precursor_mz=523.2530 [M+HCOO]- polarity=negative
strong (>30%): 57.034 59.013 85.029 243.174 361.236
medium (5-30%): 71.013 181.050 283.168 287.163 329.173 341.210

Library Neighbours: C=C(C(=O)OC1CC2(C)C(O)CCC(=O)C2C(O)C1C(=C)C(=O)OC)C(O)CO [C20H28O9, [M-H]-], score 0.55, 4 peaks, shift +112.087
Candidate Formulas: C17H37F3N6O4S (-0.2 ppm), C16H40Cl2N8O4 (-0.3 ppm), C18H38F3N4O5P (+3.4 ppm), C26H38O8 (-3.9 ppm), C17H34F4N6O5 (+4.4 ppm); 85 CHNOPSFCl formulas within 5 ppm
Formula: C26H38O8
Precursor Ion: C27H39O10-
Fragments: 361.236 C22H33O4-, 85.029 C4H5O2-, 57.034 C3H5O-
Diagnostic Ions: 59.013 = acetate or sugar cross-ring ion
Class: Steroids and steroid derivatives / Steroid acids
Smiles: C=C1CC2C(C)(CCC(=O)O)C(C(C)(C)O)CCC2(C)C2C(=O)OC(C)(C(=O)OC)C(=O)C12C
Instrument: Orbitrap ID-X
Collision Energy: 60% (normalized)
